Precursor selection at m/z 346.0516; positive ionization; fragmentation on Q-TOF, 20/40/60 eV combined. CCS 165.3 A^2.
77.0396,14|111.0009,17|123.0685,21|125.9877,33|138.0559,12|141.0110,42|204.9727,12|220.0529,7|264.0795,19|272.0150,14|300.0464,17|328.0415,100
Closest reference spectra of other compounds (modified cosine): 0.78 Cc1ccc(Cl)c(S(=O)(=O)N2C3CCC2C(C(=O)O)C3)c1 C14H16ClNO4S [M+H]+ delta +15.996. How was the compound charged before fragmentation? [M+H]+. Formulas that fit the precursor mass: C14H16ClNO5S (+1.6 ppm), C11H18F2NO3PS2 (+2.7 ppm), C15H14F3NOS2 (-7.4 ppm), C13H13F2N3O2S2 (+7.5 ppm); 109 CHNOPSFCl formulas within 10 ppm. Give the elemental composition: C14H16ClNO5S. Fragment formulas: 328.0415 C14H15ClNO4S+, 141.0110 C7H6ClO+, 123.0685 C7H9NO+. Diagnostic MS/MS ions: 77.0396 = phenyl. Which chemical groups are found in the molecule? carboxylic acid; methoxy; sulfonamide; benzene ring; pyrrolidine; aryl chloride. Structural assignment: COc1ccc(Cl)c(S(=O)(=O)N2C3CCC2C(C(=O)O)C3)c1. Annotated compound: 7-(2-chloro-5-methoxybenzenesulfonyl)-7-azabicyclo[2.2.1]heptane-2-carboxylic acid.
